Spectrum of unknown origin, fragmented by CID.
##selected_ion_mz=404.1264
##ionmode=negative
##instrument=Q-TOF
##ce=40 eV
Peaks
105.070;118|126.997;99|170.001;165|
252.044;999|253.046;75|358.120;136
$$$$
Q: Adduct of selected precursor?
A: [M+HCOO]-
Q: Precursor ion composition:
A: C21H23ClNO5-
Q: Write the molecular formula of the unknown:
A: C20H22ClNO3
Q: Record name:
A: 1-(2-chloro-5-hydroxybenzoyl)-4-[(3-methylphenyl)methyl]piperidin-4-ol
Q: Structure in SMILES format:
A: Cc1cccc(CC2(O)CCN(C(=O)c3cc(O)ccc3Cl)CC2)c1
